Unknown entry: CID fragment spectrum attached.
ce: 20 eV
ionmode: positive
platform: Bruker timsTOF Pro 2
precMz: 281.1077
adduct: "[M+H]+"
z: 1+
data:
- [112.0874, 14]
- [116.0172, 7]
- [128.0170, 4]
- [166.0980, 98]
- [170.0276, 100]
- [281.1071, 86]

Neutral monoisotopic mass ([M+H]+): 281.1077 - 1.0073 = 280.1004 Da
Formula: C12H16N4O2S, +3.7 ppm, RDBE 7 (one of 31 candidates at 10 ppm).
Fragment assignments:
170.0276 C7H8NO2S+, loss of C5H9N3
166.0980 C8H12N3O+, loss of C4H5NOS
128.0170 C5H6NOS+, loss of C7H11N3O
116.0172 C4H6NOS+, loss of C8H11N3O
112.0874 C5H10N3+, loss of C7H7NO2S
Structure: Cc1cc(NC(=O)CCn2c(C)csc2=O)n(C)n1 (C12H16N4O2S).
